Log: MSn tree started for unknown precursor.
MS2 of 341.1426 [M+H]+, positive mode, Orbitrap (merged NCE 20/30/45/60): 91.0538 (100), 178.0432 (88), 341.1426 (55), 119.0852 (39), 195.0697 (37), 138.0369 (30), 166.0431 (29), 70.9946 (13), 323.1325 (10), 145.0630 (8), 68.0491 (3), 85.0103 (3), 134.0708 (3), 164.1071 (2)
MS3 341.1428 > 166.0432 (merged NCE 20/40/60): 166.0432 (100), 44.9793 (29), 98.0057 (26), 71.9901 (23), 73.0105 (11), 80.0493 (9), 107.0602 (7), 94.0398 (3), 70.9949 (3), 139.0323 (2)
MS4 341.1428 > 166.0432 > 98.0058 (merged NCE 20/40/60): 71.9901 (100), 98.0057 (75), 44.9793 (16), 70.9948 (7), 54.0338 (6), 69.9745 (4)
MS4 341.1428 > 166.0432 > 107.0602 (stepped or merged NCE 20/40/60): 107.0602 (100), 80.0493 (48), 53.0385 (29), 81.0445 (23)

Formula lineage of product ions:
C18H21N4OS+ -(C11H13NO)-> C7H8N3S+ -(C3H4N2)-> C4H4NS+
C18H21N4OS+ -(C11H13NO)-> C7H8N3S+ -(CHNS)-> C6H7N2+
- Which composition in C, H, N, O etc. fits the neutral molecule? C18H20N4OS
- Connectivity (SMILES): CCC(C(=O)NCCc1csc(-n2cccn2)n1)c1ccccc1
